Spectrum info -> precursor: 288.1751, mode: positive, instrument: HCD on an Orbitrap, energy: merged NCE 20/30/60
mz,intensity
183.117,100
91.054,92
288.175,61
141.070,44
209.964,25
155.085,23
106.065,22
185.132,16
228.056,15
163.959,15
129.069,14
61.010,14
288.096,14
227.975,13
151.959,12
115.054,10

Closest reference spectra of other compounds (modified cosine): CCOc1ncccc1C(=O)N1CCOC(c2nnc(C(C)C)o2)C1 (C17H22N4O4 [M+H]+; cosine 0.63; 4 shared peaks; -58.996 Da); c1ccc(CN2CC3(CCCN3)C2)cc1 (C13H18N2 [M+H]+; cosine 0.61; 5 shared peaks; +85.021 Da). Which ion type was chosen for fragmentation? [M+H-H2O]+. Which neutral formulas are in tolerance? C13H25ClFN5 (+0.4 ppm), C21H23NO (+1.4 ppm), C13H24F5NO (+1.9 ppm), C18H24FNO2 (-2.4 ppm), C11H24FN7S (-4.6 ppm); 8 CHNOPSFCl formulas within 5 ppm. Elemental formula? C21H23NO. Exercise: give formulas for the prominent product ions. 183.117 C14H15+; 155.085 C12H11+; 141.070 C11H9+; 106.065 C7H8N+; 91.054 C7H7+. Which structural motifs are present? ketone; secondary amine; benzene ring; pyrrolidine. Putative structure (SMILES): CC12CCCC(=O)C1C(c1ccccc1)NC2c1ccccc1.
